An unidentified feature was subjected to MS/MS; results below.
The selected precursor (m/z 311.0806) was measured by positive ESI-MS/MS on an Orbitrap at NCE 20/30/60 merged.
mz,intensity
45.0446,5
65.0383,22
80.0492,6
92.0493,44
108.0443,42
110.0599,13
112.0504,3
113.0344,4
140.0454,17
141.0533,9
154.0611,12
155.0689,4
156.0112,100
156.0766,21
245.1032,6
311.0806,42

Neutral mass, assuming [M+H]+: 311.0806 - 1.0073 = 310.0733 Da.
Of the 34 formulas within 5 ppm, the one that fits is C12H14N4O4S (-0.8 ppm, RDBE 8).
Sub-formulas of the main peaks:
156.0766 C6H10N3O2+, loss of C6H5NO2S
156.0112 C6H6NO2S+, loss of C6H9N3O2
155.0689 C6H9N3O2+, loss of C6H6NO2S
154.0611 C6H8N3O2+, loss of C6H7NO2S
141.0533 C5H7N3O2+, loss of C7H8NO2S
140.0454 C5H6N3O2+, loss of C7H9NO2S
112.0504 C4H6N3O+, loss of C8H9NO3S
92.0493 C6H6N+, loss of C6H9N3O4S
Candidate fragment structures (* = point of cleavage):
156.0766 *Nc1ncnc(OC)c1OC
156.0112 *S(=O)(=O)c1ccc(N)cc1
155.0689 *Nc1ncnc(OC)c1OC
154.0611 *Nc1ncnc(OC)c1OC
We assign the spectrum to Sulfadoxine, formula C12H14N4O4S, SMILES COc1ncnc(NS(=O)(=O)c2ccc(N)cc2)c1OC.
Class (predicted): Benzenoids > Benzene and substituted derivatives > Benzenesulfonamides
